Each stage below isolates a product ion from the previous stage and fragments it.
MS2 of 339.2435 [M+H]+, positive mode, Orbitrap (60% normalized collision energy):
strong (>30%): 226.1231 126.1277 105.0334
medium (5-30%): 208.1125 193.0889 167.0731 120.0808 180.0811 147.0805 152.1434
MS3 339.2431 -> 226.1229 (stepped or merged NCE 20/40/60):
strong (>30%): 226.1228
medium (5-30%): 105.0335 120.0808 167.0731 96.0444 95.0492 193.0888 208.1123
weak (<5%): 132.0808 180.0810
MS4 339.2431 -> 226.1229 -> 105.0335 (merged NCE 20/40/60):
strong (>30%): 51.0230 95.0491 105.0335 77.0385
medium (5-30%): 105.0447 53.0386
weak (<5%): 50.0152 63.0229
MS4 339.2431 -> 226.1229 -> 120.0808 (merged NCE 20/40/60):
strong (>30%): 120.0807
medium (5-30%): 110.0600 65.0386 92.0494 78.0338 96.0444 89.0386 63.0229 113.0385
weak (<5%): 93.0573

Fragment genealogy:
C22H31N2O+ -(C7H15N)-> C15H16NO+ -(C8H11N)-> C7H5O+
C22H31N2O+ -(C7H15N)-> C15H16NO+ -(C7H6O)-> C8H10N+
Formula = C22H30N2O
Smiles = CC1CCCC(C)N1CCCC(O)(c1ccccc1)c1ccccn1
Name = Pirmenol
